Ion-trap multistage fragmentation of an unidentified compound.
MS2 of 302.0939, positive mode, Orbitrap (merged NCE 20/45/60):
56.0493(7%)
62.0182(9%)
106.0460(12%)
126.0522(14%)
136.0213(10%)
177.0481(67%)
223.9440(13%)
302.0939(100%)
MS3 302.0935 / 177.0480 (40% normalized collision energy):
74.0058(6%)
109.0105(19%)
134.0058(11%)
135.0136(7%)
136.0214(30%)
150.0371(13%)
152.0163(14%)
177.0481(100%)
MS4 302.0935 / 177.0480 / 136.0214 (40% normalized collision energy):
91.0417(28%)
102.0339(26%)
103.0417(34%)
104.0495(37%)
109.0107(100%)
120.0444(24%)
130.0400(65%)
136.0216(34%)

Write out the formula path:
C13H15F3N3S+, minus C4H6F3N gives C9H9N2S+, minus C2H3N gives C7H6NS+
{"adduct": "[M+H]+", "formula": "C13H14F3N3S", "smiles": "FC(F)(F)CN1CCN(c2nsc3ccccc23)CC1"}
